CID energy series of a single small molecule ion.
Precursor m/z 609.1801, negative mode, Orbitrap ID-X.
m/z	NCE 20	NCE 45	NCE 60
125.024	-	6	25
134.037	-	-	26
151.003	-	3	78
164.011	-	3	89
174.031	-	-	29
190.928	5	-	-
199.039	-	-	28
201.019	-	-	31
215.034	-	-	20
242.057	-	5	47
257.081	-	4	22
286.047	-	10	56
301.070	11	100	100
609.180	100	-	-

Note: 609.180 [C28H33O15-] is the top peak at low CE, replaced by 301.070 [C16H13O6-] once the energy is high.
Give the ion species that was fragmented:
[M-H]-
Which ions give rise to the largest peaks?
301.070 C16H13O6-; 286.047 C15H10O6-; 257.081 C15H13O4-; 242.057 C14H10O4-; 215.034 C12H7O4-; 201.019 C11H5O4-; 174.031 C10H6O3-; 164.011 C8H4O4-
Elemental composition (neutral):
C28H34O15
Compound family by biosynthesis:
Shikimates and Phenylpropanoids / Flavonoids
Output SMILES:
COc1ccc(C2CC(=O)c3c(O)cc(OC4OC(CO)C(O)C(O)C4OC4OC(C)C(O)C(O)C4O)cc3O2)cc1O
Name:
Neohesperidin
Which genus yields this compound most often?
Citrus
